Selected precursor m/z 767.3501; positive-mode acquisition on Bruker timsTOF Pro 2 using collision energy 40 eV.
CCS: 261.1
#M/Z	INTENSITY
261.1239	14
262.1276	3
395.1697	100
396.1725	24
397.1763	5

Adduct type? [2M+Na]+. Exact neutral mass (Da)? 372.1798. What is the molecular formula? C19H24N4O4. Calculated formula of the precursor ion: C38H48N8NaO8+. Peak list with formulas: 261.1239 C14H17N2O3+. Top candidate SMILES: CCCc1nc(CN2CC(C(=O)N3CCOCC3)Oc3ccccc32)no1. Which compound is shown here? 2-(morpholine-4-carbonyl)-4-[(5-propyl-1,2,4-oxadiazol-3-yl)methyl]-3,4-dihydro-2H-1,4-benzoxazine.
